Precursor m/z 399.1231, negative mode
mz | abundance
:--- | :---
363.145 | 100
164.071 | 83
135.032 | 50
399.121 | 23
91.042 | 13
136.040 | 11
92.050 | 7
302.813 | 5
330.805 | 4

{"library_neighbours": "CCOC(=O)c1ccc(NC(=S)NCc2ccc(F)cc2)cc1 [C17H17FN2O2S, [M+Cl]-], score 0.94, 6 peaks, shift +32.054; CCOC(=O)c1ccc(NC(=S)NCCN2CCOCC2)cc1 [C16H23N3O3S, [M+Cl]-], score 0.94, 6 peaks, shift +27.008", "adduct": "[M+Cl]-", "neutral_mass": "364.1535", "formula": "C20H20N4O3", "groups": "ester; urea; benzene ring; pyrazole", "smiles": "CCOC(=O)c1ccc(NC(=O)NCc2ccc(-n3cccn3)cc2)cc1", "instrument": "Orbitrap ID-X", "collision_energy": "stepped or merged NCE 15/20/60"}
